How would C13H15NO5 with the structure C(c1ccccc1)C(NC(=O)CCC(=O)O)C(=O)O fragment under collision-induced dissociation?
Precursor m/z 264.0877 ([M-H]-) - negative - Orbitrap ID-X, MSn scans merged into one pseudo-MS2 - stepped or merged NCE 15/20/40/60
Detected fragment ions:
m/z = 41.998; 52.019; 70.029; 72.009; 91.055; 98.024; 103.055; 110.024; 111.032; 141.070; 147.045; 156.081; 157.065; 159.081; 164.071; 184.076; 202.086; 246.076; 264.086
norm. int. = 244; 29; 171; 279; 71; 620; 143; 23; 778; 40; 1000; 107; 21; 43; 769; 703; 685; 543; 31
annotation = CNO-; C3H2N-; C3H4NO-; C2H2NO2-; C7H7-; C4H4NO2-; C8H7-; C5H4NO2-; C5H5NO2-; -; C9H7O2-; C11H10N-; C11H9O-; C11H11O-; C9H10NO2-; C12H10NO-; C12H12NO2-; C13H12NO4-; C13H14NO5-
